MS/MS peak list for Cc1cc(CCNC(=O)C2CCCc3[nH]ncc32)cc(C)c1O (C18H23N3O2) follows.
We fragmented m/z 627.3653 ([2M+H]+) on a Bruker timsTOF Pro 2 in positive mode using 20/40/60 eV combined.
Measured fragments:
strong (>30%): 314.187 [C18H24N3O2+]
medium (5-30%): 121.077 [C7H9N2+] 149.096 [C10H13O+]
weak (<5%): 166.124 [C10H16NO+]
